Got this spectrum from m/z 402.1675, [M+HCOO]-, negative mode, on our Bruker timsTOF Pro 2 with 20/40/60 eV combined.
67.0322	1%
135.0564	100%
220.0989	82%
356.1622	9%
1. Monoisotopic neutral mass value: 357.1689
2. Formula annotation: C19H23N3O4
3. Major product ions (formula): 356.1622 C19H22N3O4-, 220.0989 C12H14NO3-, 135.0564 C7H7N2O-
4. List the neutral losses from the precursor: CH2O2 (formic acid from the adduct) to 356.1622
5. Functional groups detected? amide, alcohol, benzene ring, pyrazole
6. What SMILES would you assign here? O=C(NC1CC(O)C1n1cccn1)c1ccc(OC2CCOCC2)cc1
7. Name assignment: N-[(1S,2R,3R)-3-hydroxy-2-(1H-pyrazol-1-yl)cyclobutyl]-4-(oxan-4-yloxy)benzamide
